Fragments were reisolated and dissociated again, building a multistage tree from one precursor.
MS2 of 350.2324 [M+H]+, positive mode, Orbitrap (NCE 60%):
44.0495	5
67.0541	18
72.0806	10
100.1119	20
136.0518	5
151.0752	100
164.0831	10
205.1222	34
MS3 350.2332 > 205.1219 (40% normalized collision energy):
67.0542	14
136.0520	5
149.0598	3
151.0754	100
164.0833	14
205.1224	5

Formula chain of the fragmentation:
C20H32NO4+ -(C7H15NO2)-> C13H17O2+
{"formula": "C20H31NO4", "smiles": "CCN(CC)CCOC(=O)C1(c2ccc(OC)c(OC)c2)CCCC1"}
